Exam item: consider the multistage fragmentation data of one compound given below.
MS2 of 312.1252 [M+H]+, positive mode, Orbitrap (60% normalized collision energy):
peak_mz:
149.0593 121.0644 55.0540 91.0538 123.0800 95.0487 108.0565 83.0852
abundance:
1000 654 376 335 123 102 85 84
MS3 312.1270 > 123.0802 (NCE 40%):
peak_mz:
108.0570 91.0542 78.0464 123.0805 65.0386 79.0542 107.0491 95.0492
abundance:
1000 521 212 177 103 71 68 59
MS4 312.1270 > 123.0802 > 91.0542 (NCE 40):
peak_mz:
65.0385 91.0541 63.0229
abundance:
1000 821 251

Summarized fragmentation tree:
C15H22NO4S+ -(C7H11NO3S)-> C8H11O+ -(CH4O)-> C7H7+
MolecularFormula:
C15H21NO4S
Connectivity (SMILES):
COc1ccc(C(=O)NS(=O)(=O)C2CCCCC2)c(C)c1
